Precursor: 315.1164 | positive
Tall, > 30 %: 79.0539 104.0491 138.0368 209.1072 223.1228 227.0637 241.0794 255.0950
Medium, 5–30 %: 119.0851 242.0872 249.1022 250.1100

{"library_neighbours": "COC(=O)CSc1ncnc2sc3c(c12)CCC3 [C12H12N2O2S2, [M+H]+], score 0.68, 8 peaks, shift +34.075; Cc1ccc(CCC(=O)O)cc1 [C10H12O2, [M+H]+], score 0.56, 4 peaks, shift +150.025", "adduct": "[M+H]+", "candidate_formulas": "C17H18N2O2S (+0.7 ppm), C11H24Cl2N4S (-2.4 ppm), C14H16F2N2O4 (+4.2 ppm); 26 CHNOPSFCl formulas within 5 ppm", "formula": "C17H18N2O2S", "fragments": "255.0950 C15H15N2S+, 241.0794 C14H13N2S+, 227.0637 C13H11N2S+, 209.1072 C14H13N2+, 79.0539 C6H7+", "smiles": "COC(=O)CSc1nc(-c2ccccc2)nc2c1CCCC2", "instrument": "Orbitrap ID-X", "collision_energy": "NCE 60%"}
